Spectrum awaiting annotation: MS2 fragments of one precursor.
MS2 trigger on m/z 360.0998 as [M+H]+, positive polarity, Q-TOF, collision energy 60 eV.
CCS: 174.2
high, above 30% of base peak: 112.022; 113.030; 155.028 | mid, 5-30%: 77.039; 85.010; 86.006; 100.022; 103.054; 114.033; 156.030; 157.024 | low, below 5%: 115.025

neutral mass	359.0915
precursor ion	C15H17F3N3O2S+
fragments	113.030 C5H7NS+, 112.022 C5H6NS+, 103.054 C8H7+, 100.022 C4H6NS+, 86.006 C3H4NS+
diagnostic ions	77.039 = phenyl
formula	C15H16F3N3O2S
groups	urea, benzene ring, thiazole, trifluoromethyl
smiles	Cc1ncsc1CNC(=O)NC(C)c1ccc(OC(F)(F)F)cc1
